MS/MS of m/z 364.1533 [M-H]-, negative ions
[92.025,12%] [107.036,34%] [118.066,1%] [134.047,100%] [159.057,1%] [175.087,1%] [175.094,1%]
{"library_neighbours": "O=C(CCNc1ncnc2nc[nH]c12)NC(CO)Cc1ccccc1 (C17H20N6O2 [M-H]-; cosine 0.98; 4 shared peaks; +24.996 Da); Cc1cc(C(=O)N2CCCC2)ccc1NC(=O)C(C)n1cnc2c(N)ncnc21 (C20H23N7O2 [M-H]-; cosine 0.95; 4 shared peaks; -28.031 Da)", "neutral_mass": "365.1600", "formula": "C18H19N7O2", "fragments": "134.047 C5H4N5-", "diagnostic_ions": "134.047 = deprotonated adenine", "smiles": "C1CN(C)C(=O)c2ccc(NC(=O)C(C)n3cnc4c(N)ncnc43)cc21", "instrument": "Bruker timsTOF Pro 2", "collision_energy": "60 eV", "ccs": "196.7"}
